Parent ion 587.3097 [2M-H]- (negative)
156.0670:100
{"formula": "C15H22N2O4", "fragments": "156.0670 C7H10NO3-", "smiles": "O=C(NC1CC2(CCC2)C1)N1CC2COCC2(C(=O)O)C1", "instrument": "Bruker timsTOF Pro 2", "collision_energy": "60 eV", "ccs": "242.1"}
